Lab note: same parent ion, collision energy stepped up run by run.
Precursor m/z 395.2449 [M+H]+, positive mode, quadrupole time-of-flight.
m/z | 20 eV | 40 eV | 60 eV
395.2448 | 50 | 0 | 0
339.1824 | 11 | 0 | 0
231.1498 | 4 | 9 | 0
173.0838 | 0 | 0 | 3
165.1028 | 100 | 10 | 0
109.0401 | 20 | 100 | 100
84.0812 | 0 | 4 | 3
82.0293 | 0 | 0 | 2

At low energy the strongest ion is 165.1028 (C9H13N2O+), but at high energy 109.0401 (C5H5N2O+) outgrows it.
Top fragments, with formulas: 339.1824 C19H23N4O2+, 165.1028 C9H13N2O+, 109.0401 C5H5N2O+. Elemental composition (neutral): C23H30N4O2. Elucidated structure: COc1ccc2[nH]cc(C3CCN(C(=O)c4cn(C(C)(C)C)nc4C)CC3)c2c1.
